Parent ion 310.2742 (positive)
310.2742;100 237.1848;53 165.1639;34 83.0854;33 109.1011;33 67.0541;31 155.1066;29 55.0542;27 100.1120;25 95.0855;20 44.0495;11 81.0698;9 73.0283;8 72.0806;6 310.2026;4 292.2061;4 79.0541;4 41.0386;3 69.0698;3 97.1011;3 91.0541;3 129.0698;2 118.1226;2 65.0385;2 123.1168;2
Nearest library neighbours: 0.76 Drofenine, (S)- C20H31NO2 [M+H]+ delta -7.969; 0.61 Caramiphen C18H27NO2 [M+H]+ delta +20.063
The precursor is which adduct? [M+H]+
Which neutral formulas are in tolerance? C19H35NO2 (+0.5 ppm)
Which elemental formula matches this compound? C19H35NO2
What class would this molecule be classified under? Organic acids and derivatives > Carboxylic acids and derivatives > Carboxylic acid derivatives
Putative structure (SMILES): CCN(CC)CCOC(=O)C1(C2CCCCC2)CCCCC1
Compound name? dicyclomine
Instrument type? Orbitrap ID-X, MSn scans merged into one pseudo-MS2
Energy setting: stepped or merged NCE 20/30/40/60
